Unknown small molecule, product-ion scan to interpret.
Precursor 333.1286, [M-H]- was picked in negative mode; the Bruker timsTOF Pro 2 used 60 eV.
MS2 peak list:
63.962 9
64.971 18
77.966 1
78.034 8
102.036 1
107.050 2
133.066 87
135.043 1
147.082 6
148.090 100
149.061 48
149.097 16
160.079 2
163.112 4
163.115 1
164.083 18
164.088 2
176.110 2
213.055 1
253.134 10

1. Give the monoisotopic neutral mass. 334.1351
2. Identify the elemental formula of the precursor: C17H21N2O3S-
3. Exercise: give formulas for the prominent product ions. 149.097 C10H13O-; 148.090 C10H12O-; 78.034 C5H4N-; 64.971 HO2S-; 63.962 O2S-
4. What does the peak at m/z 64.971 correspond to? HO2S-
5. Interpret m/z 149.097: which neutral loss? C7H8N2O2S
6. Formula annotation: C17H22N2O3S
7. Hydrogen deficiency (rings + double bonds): 8
8. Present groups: methoxy, sulfonamide, benzene ring, pyridine
9. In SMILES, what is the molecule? c1cnccc1CNS(=O)(=O)c1cc(C(C)C)c(OC)cc1C
10. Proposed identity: 4-methoxy-2-methyl-5-(propan-2-yl)-N-[(pyridin-4-yl)methyl]benzene-1-sulfonamide
